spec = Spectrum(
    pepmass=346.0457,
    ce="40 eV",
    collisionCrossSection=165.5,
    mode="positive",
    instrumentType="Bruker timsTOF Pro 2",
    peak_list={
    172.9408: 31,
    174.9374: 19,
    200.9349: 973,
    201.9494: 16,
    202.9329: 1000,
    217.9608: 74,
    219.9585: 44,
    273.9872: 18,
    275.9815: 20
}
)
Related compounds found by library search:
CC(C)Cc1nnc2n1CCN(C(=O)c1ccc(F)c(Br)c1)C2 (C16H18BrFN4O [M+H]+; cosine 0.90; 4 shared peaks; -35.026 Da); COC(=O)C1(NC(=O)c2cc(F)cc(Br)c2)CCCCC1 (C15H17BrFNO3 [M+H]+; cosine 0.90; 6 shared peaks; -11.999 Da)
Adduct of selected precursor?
[M+H]+
What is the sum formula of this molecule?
C14H17BrFNO3
Total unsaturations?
6
Which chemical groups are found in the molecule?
amide; alcohol; benzene ring; aryl fluoride; aryl bromide
Library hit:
2-bromo-N-[3-(cyclopropylmethoxy)-2-hydroxypropyl]-6-fluorobenzamide
Please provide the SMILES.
O=C(NCC(O)COCC1CC1)c1c(F)cccc1Br
